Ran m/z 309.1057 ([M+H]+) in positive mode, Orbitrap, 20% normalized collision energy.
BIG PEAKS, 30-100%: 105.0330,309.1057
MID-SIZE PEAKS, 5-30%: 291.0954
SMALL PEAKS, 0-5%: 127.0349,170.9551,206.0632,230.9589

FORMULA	C18H16N2OS
DIAGNOSTIC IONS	105.0330 = benzoyl
GROUPS	amide; benzene ring; thiazole
SMILES	Cc1ccc(-c2csc(NC(=O)c3ccccc3)n2)c(C)c1
NAME	INH1
